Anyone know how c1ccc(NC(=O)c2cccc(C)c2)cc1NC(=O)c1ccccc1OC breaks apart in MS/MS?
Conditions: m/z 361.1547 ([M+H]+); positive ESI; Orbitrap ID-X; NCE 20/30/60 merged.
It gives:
77.0384 / 35 C6H5+,
79.0540 / 40 C6H7+,
95.0489 / 97 C6H7O+,
119.0489 / 42 C8H7O+,
135.0437 / 999 C8H7O2+,
361.1548 / 99 C22H21N2O3+
